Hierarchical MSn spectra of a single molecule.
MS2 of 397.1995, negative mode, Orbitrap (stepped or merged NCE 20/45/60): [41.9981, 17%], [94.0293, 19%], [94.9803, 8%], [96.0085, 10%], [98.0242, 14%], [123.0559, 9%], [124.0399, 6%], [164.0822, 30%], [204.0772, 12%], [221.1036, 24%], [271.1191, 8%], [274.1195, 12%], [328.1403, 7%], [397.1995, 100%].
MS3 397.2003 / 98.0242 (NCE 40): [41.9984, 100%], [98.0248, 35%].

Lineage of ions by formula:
C20H25N6O3-, minus C16H21N5O gives C4H4NO2-
1. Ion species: [M-H]-
2. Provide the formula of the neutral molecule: C20H26N6O3
3. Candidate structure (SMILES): CN1C(=O)CC(C(=O)NCc2cccnc2N2CCOCC2)C1c1nccn1C
